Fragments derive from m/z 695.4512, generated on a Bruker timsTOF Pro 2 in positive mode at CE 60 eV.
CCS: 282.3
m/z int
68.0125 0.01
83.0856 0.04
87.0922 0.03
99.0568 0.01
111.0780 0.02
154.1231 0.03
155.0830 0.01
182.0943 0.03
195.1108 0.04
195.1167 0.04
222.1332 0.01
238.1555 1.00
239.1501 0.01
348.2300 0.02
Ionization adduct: [2M+H]+
Elemental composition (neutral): C19H29N3O3
Output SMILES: CCC(C)c1cc(C(=O)N2CCN(C(=O)CC3CCCC3)CC2)on1
